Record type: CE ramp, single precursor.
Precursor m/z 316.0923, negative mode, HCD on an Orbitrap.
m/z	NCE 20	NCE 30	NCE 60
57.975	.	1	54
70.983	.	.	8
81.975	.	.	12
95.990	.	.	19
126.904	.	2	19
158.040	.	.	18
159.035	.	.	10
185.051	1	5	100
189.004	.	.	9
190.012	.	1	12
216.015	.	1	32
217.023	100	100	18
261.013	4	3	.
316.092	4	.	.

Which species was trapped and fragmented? [M-H]-
Suggest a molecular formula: C16H16FN3OS
SMILES: CC(C)(C)NC(=O)c1csc2nc(-c3ccc(F)cc3)cn12
